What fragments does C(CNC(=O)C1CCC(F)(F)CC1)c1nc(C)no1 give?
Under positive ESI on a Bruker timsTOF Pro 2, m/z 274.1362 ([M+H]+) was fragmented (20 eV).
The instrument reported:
# m/e	norm. int.
99.060	0.26
111.056	1.00
119.067	0.14
124.076	0.06
128.082	0.18
144.082	0.64
254.130	0.78
274.137	0.15
